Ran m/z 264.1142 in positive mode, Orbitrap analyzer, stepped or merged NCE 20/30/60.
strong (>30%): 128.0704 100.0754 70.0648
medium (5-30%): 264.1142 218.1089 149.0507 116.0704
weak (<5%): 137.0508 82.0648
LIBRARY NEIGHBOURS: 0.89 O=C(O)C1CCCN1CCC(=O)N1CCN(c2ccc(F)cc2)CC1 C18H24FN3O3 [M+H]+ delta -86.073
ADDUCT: [M+H]+
FORMULA: C13H14FN3O2
FRAGMENTS: 218.1089 C12H13FN3+; 149.0507 C8H6FN2+; 128.0704 C6H10NO2+; 100.0754 C5H10NO+; 70.0648 C4H8N+
GROUPS: carboxylic acid, tertiary amine, benzene ring, pyrrolidine, imidazole, aryl fluoride
SMILES: O=C(O)C1CCCN1Cc1nc2c(F)cccc2[nH]1
